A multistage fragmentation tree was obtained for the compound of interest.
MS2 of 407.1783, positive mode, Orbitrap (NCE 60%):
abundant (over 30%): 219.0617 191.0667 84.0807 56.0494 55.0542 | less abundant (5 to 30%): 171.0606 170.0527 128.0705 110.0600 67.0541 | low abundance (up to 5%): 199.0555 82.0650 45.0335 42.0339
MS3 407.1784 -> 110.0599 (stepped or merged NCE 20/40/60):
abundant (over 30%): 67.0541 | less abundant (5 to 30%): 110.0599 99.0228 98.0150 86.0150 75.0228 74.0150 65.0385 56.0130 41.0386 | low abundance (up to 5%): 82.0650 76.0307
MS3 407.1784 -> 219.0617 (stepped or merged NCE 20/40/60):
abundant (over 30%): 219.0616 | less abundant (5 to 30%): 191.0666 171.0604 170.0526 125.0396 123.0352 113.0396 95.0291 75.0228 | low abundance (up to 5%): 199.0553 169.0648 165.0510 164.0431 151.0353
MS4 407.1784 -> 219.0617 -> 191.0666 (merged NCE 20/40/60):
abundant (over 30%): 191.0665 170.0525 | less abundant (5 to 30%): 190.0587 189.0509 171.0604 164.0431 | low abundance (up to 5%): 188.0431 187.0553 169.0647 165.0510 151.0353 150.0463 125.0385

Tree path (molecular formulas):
C21H25F2N2O4+ -(C15H17F2NO3)-> C6H8NO+
C21H25F2N2O4+ -(C8H16N2O3)-> C13H9F2O+ -(CO)-> C12H9F2+
Precursor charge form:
[M+H]+
Anyone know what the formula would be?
C21H24F2N2O4
Suggested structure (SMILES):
c1ccc(F)c(Oc2ccc(CNC(=O)N3CCC(OCCO)CC3)cc2F)c1
